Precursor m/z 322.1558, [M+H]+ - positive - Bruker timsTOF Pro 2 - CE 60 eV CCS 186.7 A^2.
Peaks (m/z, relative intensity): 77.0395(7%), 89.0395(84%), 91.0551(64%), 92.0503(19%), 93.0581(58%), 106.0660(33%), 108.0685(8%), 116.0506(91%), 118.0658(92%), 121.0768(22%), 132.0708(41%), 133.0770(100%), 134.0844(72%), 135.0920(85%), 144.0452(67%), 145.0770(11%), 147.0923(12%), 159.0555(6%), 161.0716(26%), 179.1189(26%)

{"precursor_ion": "C19H20N3O2+", "formula": "C19H19N3O2", "rdbe": "12", "smiles": "O=C(Nc1cccc(N2CCOCC2)c1)c1cc2ccccc2[nH]1"}
